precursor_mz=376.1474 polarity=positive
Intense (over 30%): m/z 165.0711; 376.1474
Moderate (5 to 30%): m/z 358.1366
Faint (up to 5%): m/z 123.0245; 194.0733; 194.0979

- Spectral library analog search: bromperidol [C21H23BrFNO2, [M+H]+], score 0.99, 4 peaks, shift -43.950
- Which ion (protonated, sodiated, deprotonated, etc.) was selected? [M+H]+
- Chemical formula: C21H23ClFNO2
- Note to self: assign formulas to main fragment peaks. 358.1366 C21H22ClFNO+; 165.0711 C10H10FO+
- Losses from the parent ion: H2O (water) to 358.1366
- Ontology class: Organooxygen compounds / Carbonyl compounds
- Can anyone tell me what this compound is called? haloperidol
- Structural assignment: C(CCN1CCC(O)(c2ccc(Cl)cc2)CC1)C(=O)c1ccc(F)cc1
- Instrument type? Orbitrap ID-X
- Energy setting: NCE 20
